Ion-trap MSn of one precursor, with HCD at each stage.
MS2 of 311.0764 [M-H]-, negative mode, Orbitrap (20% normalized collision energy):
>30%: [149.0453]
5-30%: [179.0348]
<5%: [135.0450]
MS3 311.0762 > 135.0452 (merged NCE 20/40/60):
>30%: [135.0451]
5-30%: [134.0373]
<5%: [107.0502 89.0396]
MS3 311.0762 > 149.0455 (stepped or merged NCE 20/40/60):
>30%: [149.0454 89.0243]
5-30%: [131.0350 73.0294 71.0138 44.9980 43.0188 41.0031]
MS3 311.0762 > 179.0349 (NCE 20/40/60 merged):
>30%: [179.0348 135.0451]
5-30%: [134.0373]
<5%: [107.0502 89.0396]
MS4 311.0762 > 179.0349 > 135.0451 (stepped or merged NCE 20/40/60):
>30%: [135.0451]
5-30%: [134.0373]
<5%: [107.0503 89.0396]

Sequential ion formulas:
C14H15O8- -(C6H8O6)-> C8H7O2-
C14H15O8- -(C9H6O3)-> C5H9O5-
C14H15O8- -(C5H8O4)-> C9H7O4- -(CO2)-> C8H7O2-
Question: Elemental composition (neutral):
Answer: C14H16O8
Question: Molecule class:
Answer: Phenylpropanoids and polyketides > Cinnamic acids and derivatives > Hydroxycinnamic acids and derivatives
Question: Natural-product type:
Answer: Shikimates and Phenylpropanoids > Phenylpropanoids (C6-C3)
Question: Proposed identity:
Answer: 4-[(E)-3-(3,4-dihydroxyphenyl)prop-2-enoyl]oxy-2,3-dihydroxy-2-methylbutanoic acid
Question: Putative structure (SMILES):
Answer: CC(O)(C(=O)O)C(O)COC(=O)C=Cc1ccc(O)c(O)c1
Question: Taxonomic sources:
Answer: Bidens pilosa
